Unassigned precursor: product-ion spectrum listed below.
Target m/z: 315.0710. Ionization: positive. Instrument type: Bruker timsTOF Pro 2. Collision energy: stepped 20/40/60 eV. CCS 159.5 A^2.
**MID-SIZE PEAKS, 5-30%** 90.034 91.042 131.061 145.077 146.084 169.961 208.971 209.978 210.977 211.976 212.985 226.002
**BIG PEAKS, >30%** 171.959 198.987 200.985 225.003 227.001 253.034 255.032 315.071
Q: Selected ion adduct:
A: [M+H]+
Q: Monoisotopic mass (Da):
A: 314.0630
Q: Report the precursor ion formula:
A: C13H20BrN2O2+
Q: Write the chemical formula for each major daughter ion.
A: 253.034 C11H14BrN2+, 225.003 C9H10BrN2+, 198.987 C7H8BrN2+, 169.961 C6H5BrN+, 145.077 C9H9N2+
Q: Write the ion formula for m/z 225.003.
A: C9H10BrN2+
Q: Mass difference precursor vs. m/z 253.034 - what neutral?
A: C2H6O2
Q: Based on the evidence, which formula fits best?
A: C13H19BrN2O2
Q: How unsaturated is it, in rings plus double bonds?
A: 5
Q: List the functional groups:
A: alcohol, aniline nitrogen, pyridine, piperidine, aryl bromide
Q: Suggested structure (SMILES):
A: C1CCC(OCCO)CN1c1ncc(Br)cc1C
